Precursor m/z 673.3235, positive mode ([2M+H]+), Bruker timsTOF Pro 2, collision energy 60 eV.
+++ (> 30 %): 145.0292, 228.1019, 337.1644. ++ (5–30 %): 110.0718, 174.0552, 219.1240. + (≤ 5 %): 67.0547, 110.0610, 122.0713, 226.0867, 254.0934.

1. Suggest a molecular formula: C19H20N4O2
2. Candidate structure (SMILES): CN(c1cccnn1)C1CCN(C(=O)c2cc3ccccc3o2)CC1
